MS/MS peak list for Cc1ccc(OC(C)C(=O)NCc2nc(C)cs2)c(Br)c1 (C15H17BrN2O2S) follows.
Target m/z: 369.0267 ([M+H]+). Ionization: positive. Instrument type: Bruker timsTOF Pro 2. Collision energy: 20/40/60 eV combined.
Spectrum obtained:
mz	norm. int.
72.002	0.106
91.054	0.095
100.022	0.141
112.022	1.000
126.037	0.147
127.033	0.659
133.065	0.092
134.073	0.314
184.067	0.210
212.991	0.126
369.028	0.395
CCS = 176.7
